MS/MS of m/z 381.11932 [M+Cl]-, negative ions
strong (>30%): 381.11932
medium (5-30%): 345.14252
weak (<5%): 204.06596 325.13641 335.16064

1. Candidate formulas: C10H23FN4O8 (-0.2 ppm), C16H21F3N2O3 (-1.5 ppm), C19H23FN2OS (-4.6 ppm); 32 CHNOPSFCl formulas within 5 ppm
2. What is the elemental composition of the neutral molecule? C16H21F3N2O3
3. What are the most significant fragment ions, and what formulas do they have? 345.14252 C16H20F3N2O3-, 325.13641 C16H19F2N2O3-, 204.06596 C11H10NO3-
4. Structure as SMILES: CC(C)C(NC(=O)NC1c2ccccc2OCC1CO)C(F)(F)F
5. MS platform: Orbitrap ID-X
6. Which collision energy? 15% (normalized)
